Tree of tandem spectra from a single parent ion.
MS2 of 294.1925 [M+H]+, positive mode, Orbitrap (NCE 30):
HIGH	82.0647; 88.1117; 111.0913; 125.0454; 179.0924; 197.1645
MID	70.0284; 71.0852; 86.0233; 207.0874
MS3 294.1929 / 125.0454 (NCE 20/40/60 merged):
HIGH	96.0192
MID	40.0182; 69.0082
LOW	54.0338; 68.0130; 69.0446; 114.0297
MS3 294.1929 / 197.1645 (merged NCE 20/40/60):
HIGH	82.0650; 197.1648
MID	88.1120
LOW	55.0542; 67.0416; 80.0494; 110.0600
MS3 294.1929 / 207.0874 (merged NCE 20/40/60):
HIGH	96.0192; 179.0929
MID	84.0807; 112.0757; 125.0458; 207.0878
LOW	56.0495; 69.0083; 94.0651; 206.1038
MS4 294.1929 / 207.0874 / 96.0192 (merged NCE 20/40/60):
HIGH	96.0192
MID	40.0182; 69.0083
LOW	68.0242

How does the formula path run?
C14H24N5O2+, minus C10H19NO gives C4H5N4O+
C14H24N5O2+, minus C3H3N3O gives C11H21N2O+
C14H24N5O2+, minus C5H13N gives C9H11N4O2+, minus C6H9NO gives C3H2N3O+
formula: C14H23N5O2
smiles: C1CN(C(=O)c2cn[nH]n2)CCC1C(=O)NC(C)C(C)C
